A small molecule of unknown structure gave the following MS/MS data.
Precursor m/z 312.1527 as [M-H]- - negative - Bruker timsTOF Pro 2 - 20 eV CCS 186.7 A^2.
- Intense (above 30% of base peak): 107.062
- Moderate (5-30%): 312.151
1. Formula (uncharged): C18H20FN3O
2. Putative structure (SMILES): Cc1cnccc1NC(=O)NC1(c2ccc(F)cc2)CCCC1
